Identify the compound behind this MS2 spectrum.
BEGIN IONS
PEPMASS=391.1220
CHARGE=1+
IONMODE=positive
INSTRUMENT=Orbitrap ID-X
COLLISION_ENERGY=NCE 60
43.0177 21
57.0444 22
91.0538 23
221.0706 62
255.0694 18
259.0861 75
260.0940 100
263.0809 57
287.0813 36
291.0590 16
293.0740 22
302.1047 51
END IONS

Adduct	[M+H]+
Neutral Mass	390.1150
Precursor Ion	C21H19N4O2S+
Fragments	263.0809 C16H11N2O2+, 221.0706 C14H9N2O+, 91.0538 C7H7+
Formula	C21H18N4O2S
Rdbe	15
Groups	ketone, benzene ring, thiazole, pyrimidine
Smiles	Cc1nc(NC)sc1-c1nc2ccccc2c(=O)n1-c1ccc(C(C)=O)cc1
